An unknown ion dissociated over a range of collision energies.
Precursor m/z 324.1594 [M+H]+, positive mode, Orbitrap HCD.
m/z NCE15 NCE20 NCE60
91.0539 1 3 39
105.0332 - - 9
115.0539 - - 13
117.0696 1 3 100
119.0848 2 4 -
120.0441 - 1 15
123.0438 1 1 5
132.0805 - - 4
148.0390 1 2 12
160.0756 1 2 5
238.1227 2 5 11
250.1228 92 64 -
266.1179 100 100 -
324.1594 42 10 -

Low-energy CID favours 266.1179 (C17H16NO2+), whereas high-energy CID favours 117.0696 (C9H9+).
Which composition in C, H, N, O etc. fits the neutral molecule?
C20H21NO3
Resolved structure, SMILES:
O=C(Nc1cccc(C2OCCCO2)c1)C1(c2ccccc2)CC1
